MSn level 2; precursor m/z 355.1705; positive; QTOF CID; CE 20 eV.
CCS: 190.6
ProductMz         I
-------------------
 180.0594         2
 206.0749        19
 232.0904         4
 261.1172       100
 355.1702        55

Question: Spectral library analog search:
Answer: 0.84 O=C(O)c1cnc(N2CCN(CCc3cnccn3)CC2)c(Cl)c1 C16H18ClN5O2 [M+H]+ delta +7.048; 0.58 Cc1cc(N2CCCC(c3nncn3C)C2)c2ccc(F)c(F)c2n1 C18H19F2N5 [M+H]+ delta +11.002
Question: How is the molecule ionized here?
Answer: [M+H]+
Question: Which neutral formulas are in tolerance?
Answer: C18H22N6S (+1.6 ppm), C12H24F2N6O2S (-4.9 ppm), C10H18F4N10 (-5.6 ppm), C19H27ClO4 (+9.7 ppm); 59 CHNOPSFCl formulas within 10 ppm
Question: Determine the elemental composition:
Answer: C18H22N6S
Question: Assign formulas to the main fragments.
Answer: 261.1172 C13H17N4S+, 232.0904 C12H14N3S+, 206.0749 C10H12N3S+
Question: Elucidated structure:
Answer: n1ccncc1CCN1CCN(c2ncnc3sc(CC)cc23)CC1
